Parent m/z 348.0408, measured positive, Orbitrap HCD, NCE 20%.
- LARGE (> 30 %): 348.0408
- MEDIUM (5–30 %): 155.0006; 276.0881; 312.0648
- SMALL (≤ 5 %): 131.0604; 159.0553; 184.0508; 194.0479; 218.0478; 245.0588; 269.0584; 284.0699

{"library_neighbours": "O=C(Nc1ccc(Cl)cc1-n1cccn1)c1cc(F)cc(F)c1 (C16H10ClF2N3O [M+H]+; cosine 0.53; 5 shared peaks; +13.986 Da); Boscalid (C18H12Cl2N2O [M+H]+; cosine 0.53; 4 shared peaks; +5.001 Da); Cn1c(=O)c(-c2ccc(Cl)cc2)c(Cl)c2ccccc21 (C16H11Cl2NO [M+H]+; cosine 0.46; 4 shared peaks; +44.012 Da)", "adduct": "[M+H]+", "formula": "C15H11Cl2N5O", "fragments": "312.0648 C15H11ClN5O+, 276.0881 C15H10N5O+", "neutral_losses": "ClH (hydrogen chloride) to 312.0648", "smiles": "O=c1c(Cl)c(NCc2ccccn2)cnn1-c1cccc(Cl)n1"}
